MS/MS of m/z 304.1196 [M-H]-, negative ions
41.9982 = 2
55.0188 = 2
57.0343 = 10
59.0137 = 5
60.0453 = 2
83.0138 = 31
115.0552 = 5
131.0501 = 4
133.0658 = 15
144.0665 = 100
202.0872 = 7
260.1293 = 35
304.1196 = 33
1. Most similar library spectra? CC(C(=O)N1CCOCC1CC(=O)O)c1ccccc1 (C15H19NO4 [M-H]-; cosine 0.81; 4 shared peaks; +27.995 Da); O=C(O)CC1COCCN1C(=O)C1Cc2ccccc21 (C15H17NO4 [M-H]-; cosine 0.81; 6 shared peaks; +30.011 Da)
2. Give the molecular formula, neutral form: C16H19NO5
3. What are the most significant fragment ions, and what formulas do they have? 260.1293 C15H18NO3-; 144.0665 C6H10NO3-; 83.0138 C4H3O2-
4. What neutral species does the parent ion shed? CO2 (carbon dioxide) to 260.1293
5. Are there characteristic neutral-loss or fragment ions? 59.0137 = acetate or sugar cross-ring ion; 41.9982 = cyanate
6. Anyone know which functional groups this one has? carboxylic acid; amide; benzene ring; morpholine
7. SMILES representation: C1(CC(=O)O)COCCN1C(=O)C1OCCc2ccccc21
8. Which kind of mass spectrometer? Orbitrap ID-X, MSn scans merged into one pseudo-MS2
9. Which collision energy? NCE 20/30/40/60 merged
